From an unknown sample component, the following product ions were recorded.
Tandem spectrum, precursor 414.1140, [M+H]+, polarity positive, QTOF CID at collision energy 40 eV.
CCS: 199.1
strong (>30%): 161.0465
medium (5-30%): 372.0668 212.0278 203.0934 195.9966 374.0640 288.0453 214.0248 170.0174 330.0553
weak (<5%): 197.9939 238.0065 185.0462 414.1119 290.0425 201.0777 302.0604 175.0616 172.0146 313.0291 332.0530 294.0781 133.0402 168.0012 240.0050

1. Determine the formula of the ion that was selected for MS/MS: C20H18ClFN5O2+
2. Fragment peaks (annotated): 372.0668 C17H12ClFN5O2+, 330.0553 C15H10ClFN5O+, 238.0065 C11H6ClFNO2+, 212.0278 C10H8ClFNO+, 195.9966 C9H4ClFNO+, 185.0462 C9H5N4O+, 170.0174 C8H6ClFN+
3. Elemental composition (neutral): C20H17ClFN5O2
4. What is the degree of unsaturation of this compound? 14
5. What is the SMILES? Cc1onc(-c2c(F)cccc2Cl)c1C(=O)Nc1cnc2c(cnn2C(C)C)c1
